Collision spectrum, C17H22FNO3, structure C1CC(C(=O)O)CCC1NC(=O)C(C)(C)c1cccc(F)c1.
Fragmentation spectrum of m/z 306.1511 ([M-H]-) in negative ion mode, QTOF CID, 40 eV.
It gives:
mass  Int.
124.0765  0.405
125.0603  0.144
137.0772  0.181
168.0667  1.000
306.1519  0.174
Collision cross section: 173.1
